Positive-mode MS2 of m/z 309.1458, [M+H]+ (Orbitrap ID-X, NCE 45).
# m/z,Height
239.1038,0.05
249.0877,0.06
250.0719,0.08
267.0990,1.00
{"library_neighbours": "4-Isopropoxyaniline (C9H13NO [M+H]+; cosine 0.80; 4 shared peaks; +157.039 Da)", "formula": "C16H16N6O", "smiles": "c1(N)ncnc2c1c(-c1cc3cc(O)ccc3[nH]1)nn2C(C)C"}
